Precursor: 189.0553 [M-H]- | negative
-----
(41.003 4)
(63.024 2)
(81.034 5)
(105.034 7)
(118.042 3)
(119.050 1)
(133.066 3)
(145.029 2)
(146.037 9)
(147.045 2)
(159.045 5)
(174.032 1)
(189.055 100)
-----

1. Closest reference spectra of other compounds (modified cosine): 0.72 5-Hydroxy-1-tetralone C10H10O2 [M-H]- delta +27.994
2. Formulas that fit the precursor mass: C9H12F2S (-1.1 ppm), C11H10O3 (-2.2 ppm), C6H11ClN4O (+2.3 ppm), C5H11N4O2P (+3.2 ppm), C6H10F4O2 (+4.7 ppm)
3. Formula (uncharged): C11H10O3
4. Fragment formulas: 159.045 C10H7O2-, 146.037 C9H6O2-, 133.066 C9H9O-
5. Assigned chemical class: Phenylpropanoids and polyketides / Isocoumarins and derivatives
6. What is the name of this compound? 7-Hydroxy-3,5-dimethyl-1H-isochromen-1-one
7. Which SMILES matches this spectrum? Cc1cc2c(C)cc(O)cc2c(=O)o1
8. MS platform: Orbitrap ID-X
9. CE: stepped or merged NCE 20/60
